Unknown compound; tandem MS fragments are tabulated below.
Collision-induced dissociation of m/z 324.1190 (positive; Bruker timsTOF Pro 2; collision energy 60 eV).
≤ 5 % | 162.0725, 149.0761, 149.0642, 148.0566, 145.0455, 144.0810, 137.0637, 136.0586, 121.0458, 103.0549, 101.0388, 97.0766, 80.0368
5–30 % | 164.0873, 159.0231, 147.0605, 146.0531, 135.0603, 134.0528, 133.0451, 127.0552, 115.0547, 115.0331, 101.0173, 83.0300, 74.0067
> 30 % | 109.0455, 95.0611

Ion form [M+H]+; neutral M computed as 324.1190 - 1.0073 = 323.1117.
We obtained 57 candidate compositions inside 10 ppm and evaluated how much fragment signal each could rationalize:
C10H13F4N7O -0.1 ppm, 94%
C13H12F3N7 +3.4 ppm, 90%
C7H14F5N7O2 -3.7 ppm, 88%
C15H18FN3O2S +4.2 ppm, 97%
C10H16F3N7S -7.0 ppm, 92%
Only C15H18FN3O2S explains m/z 74.0067, assigning it to C2H4NS+; C10H13F4N7O does not.
The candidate C15H18FN3O2S wins on explained fragment intensity; error +4.2 ppm, RDBE 8.
Fragment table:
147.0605 C10H8F+, loss of C5H11N3O2S
146.0531 C10H7F+, loss of C5H12N3O2S
135.0603 C9H8F+, loss of C6H11N3O2S
134.0528 C9H7F+, loss of C6H12N3O2S
133.0451 C9H6F+, loss of C6H13N3O2S
115.0547 C9H7+, loss of C6H12FN3O2S
109.0455 C7H6F+, loss of C8H13N3O2S; fluorobenzyl
Interpreted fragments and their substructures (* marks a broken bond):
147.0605 *CCC(C*)c1ccc(F)cc1
109.0455 *C(*)c1ccc(F)cc1
The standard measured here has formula C15H18FN3O2S and structure Cc1nc(S(=O)(=O)N2CCC(c3ccc(F)cc3)C2)cn1C.
